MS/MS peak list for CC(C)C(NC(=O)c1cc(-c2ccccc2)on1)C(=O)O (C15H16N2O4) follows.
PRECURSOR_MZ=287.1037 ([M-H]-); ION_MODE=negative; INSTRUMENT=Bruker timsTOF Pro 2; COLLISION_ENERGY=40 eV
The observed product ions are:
65.9985 42 C3NO-
102.0349 340
126.0351 102 C9H4N-
144.0458 999 C9H6NO-
